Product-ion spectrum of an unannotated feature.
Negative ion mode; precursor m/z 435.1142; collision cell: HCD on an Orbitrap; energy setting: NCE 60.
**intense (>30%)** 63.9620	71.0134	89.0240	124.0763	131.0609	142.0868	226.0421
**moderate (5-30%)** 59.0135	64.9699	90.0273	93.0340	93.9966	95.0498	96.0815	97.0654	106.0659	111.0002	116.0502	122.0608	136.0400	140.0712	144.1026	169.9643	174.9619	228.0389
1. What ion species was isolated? [M-H]-
2. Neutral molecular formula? C21H25ClN2O4S
3. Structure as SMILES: CN1c2ccccc2C(NCCCCCCC(=O)O)c2ccc(Cl)cc2S1(=O)=O
4. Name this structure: Tianeptine
